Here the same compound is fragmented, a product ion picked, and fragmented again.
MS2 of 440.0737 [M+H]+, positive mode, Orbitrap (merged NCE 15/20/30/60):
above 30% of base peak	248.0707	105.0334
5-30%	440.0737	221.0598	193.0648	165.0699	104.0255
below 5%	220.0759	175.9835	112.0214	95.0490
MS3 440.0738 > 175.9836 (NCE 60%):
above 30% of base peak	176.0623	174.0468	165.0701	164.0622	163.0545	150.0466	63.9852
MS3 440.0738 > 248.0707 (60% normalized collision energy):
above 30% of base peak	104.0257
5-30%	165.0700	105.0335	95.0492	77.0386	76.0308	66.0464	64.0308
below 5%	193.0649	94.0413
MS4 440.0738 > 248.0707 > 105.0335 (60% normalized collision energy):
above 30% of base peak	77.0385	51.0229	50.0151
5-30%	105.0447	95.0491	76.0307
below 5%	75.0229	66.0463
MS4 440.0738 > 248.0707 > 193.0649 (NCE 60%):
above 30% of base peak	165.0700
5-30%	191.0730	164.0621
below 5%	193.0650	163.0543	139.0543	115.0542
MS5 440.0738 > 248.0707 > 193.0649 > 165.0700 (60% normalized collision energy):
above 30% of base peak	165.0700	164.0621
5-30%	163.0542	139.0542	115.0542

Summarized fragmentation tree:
C21H18N3O4S2+ -(C16H12N2O2)-> C5H6NO2S2+
C21H18N3O4S2+ -(C5H8N2O2S2)-> C16H10NO2+ -(C9H5NO)-> C7H5O+
C21H18N3O4S2+ -(C5H8N2O2S2)-> C16H10NO2+ -(C2HNO)-> C14H9O+ -(CO)-> C13H9+
formula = C21H17N3O4S2
smiles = NS(=O)(=O)c1ccc(CNC(=O)c2ccccc2-c2ncc(-c3ccccc3)o2)s1
